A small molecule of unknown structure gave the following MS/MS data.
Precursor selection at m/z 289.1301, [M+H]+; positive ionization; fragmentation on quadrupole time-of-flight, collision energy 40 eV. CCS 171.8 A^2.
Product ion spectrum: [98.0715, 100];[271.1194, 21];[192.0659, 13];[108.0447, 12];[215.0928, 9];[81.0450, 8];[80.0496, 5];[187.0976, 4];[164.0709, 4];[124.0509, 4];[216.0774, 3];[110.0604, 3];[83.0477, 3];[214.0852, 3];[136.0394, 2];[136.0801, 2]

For [M+H]+ the neutral molecule weighs 289.1301 - 1.0073 = 288.1228.
Of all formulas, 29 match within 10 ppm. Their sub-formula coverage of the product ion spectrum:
C14H16N4O3 +2.0 ppm, 99%
C12H21N2O4P -3.7 ppm, 92%
C13H21ClN2O3 -4.3 ppm, 88%
C9H17ClN8O +5.0 ppm, 100%
C8H17N8O2P +5.6 ppm, 100%
Tie-break: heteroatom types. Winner C14H16N4O3 (+2.0 ppm, RDBE 9); runner-up C9H17ClN8O needs more element kinds.
Fragment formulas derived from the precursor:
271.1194 C14H15N4O2+, loss of water (H2O)
215.0928 C11H11N4O+, loss of C3H6O2 (methyl acetate or propionic acid)
192.0659 C10H10NO3+, loss of C4H7N3
108.0447 C6H6NO+, loss of C8H11N3O2
98.0715 C4H8N3+, loss of C10H9NO3
81.0450 C4H5N2+, loss of C10H12N2O3
80.0496 C5H6N+, loss of C9H11N3O3
Fragment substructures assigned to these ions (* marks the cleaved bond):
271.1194 *c1ccc(NC(=O)CC)cc1C(=O)Nc1ccn(C)n1
215.0928 *Nc1ccc(*)c(C(=O)Nc2ccn(C)n2)c1
192.0659 *C(=O)c1cc(NC(=O)CC)ccc1O
108.0447 *Nc1ccc(O)c(*)c1
Match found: C14H16N4O3 / CCC(=O)Nc1ccc(O)c(C(=O)Nc2ccn(C)n2)c1
